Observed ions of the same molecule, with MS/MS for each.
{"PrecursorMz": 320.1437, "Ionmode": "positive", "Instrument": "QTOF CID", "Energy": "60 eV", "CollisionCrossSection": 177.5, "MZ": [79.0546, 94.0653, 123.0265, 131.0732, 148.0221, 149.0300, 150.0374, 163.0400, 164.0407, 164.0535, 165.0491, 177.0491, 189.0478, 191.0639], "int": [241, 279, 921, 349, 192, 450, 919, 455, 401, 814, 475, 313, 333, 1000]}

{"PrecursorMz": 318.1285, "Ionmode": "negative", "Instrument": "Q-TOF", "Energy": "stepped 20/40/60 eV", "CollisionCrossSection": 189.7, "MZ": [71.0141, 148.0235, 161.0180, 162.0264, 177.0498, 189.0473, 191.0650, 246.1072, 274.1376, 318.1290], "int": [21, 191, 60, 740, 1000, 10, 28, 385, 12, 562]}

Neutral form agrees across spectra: 319.1364 from 320.1437 as [M+H]+; 319.1358 from 318.1285 as [M-H]-.
Elemental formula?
C16H21N3O2S
Assigned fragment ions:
from the [M-H]- precursor, 246.1072 C13H16N3S-; 177.0498 C9H9N2S-; 162.0264 C8H6N2S-; 161.0180 C8H5N2S-; 148.0235 C8H6NS-
So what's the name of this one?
3-[3-methyl-4-(7-methyl-1,3-benzothiazol-2-yl)piperazin-1-yl]propanoic acid
Putative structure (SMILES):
Cc1cccc2nc(N3CCN(CCC(=O)O)CC3C)sc12
